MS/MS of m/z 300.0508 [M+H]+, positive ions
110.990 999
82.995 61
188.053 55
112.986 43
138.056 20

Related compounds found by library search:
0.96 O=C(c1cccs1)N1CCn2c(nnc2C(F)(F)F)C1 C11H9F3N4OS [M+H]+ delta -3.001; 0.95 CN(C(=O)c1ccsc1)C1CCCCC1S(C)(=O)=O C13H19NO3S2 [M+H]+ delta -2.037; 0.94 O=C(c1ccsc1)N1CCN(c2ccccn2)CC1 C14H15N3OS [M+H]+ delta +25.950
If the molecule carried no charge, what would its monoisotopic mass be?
299.0428
Deduce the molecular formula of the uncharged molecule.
C13H11F2NO3S
Which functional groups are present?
amide; methoxy; benzene ring; thiophene
Identify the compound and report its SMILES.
COc1ccc(NC(=O)c2ccsc2)cc1OC(F)F
Instrument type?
Bruker timsTOF Pro 2
CE:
40 eV
CCS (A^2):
165.1
